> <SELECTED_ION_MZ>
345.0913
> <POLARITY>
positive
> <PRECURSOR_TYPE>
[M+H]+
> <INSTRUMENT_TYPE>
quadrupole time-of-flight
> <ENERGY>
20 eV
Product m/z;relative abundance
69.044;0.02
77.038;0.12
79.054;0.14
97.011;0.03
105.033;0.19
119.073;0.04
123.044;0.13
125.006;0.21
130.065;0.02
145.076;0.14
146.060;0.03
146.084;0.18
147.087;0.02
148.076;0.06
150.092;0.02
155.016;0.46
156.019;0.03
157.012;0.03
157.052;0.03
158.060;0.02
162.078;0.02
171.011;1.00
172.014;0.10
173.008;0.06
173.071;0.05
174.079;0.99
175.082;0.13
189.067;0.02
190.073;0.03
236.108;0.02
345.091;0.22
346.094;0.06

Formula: C17H16N2O4S
Groups: methoxy, aniline nitrogen, sulfonamide, benzene ring
Smiles: COc1ccccc1S(=O)(=O)Nc1c(C)noc1-c1ccccc1
